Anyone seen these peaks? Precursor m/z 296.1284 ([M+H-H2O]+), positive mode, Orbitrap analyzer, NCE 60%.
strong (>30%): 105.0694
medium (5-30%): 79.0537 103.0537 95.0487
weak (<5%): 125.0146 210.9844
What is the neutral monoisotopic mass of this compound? 313.1314
Formula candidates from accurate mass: C10H21ClFN5O3 (0.0 ppm), C18H19NO4 (+0.9 ppm), C11H25ClN3O3P (-1.7 ppm), C13H22F3NO2S (-2.1 ppm), C8H17F2N7O4 (+2.2 ppm); 16 CHNOPSFCl formulas within 5 ppm
So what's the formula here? C18H19NO4
Main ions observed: 105.0694 C8H9+, 103.0537 C8H7+, 79.0537 C6H7+
What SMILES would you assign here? O=C(O)CCC(=O)Nc1cccc(OCCc2ccccc2)c1
